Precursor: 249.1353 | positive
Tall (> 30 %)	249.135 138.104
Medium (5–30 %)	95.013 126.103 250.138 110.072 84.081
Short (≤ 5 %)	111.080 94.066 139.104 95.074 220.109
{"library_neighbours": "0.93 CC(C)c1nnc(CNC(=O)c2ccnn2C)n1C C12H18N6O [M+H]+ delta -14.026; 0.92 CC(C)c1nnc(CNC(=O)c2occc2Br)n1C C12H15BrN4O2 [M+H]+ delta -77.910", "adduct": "[M+H]+", "formula": "C12H16N4O2", "fragments": "138.104 C7H12N3+, 126.103 C6H12N3+, 110.072 C5H8N3+, 95.013 C5H3O2+", "rdbe": "7", "smiles": "CC(C)c1nnc(CNC(=O)c2ccco2)n1C", "instrument": "Bruker timsTOF Pro 2", "collision_energy": "stepped 20/40/60 eV", "ccs": "157.2"}
